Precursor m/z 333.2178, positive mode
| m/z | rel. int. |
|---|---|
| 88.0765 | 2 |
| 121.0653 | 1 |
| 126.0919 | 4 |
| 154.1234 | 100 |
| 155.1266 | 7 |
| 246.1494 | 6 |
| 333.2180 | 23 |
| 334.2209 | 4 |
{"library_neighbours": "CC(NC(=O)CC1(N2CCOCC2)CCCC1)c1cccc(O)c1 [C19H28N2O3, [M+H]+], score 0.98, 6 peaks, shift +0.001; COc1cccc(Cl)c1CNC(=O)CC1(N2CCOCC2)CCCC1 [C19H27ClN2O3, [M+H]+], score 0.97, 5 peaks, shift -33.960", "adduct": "[M+H]+", "formula": "C19H28N2O3", "smiles": "C1CN(C2(CC(=O)NC(CO)c3ccccc3)CCCC2)CCO1", "name": "N-(2-hydroxy-1-phenylethyl)-2-[1-(morpholin-4-yl)cyclopentyl]acetamide", "instrument": "Bruker timsTOF Pro 2", "collision_energy": "20 eV", "ccs": "182.0"}
